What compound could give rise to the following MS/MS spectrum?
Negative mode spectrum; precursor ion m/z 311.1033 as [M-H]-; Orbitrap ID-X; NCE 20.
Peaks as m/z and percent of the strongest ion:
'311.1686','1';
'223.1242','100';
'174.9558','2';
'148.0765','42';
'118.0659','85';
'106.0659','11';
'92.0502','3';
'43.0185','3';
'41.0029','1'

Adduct [M-H]- -> M = 311.1033 + 1.0073 = 312.1106 Da
Q: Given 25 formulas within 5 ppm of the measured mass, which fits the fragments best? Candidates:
C15H18F2N2OS -0.7 ppm, 99%
C17H16N2O4 -1.4 ppm, 99%
C8H18FN6O4P -1.7 ppm, 99%
C18H17FN2S +3.0 ppm, 80%
C12H19F3N2O2S -4.3 ppm, 99%
Rather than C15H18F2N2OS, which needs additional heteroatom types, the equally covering C17H16N2O4 is selected (-1.4 ppm, RDBE 11).
Can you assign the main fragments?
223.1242 C15H15N2-, loss of C2O4
148.0765 C9H10NO-, loss of C8H5NO3
118.0659 C8H8N-, loss of C9H7NO4
106.0659 C7H8N-, loss of C10H7NO4
92.0502 C6H6N-, loss of C11H9NO4
The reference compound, O=C(Nc1ccccc1)OCC1CN(c2ccccc2)C(=O)O1, has the formula C17H16N2O4.
